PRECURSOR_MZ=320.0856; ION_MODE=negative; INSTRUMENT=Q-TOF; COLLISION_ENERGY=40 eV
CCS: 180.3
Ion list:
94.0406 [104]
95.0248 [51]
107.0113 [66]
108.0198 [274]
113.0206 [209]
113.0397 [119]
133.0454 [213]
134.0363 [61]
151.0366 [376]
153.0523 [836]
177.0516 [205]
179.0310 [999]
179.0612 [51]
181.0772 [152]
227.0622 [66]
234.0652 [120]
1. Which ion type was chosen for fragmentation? [M-H]-
2. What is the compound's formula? C15H13F2N3O3
3. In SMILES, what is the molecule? O=C(O)Cn1cc(NC(=O)C2CC2c2ccc(F)c(F)c2)cn1
